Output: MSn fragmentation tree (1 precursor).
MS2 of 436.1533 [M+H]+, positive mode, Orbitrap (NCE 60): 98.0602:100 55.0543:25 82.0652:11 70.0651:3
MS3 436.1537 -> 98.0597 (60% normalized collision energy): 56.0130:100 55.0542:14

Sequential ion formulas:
C20H26N3O6S+ -(C15H18N2O5S)-> C5H8NO+
1. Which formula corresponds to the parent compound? C20H25N3O6S
2. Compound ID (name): ETHYL 1-{[3-(PYRROLIDINE-1-CARBONYL)-1,2-BENZOXAZOL-5-YL]SULFONYL}PIPERIDINE-4-CARBOXYLATE
3. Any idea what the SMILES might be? C1CN(S(=O)(=O)c2ccc3onc(C(=O)N4CCCC4)c3c2)CCC1C(=O)OCC
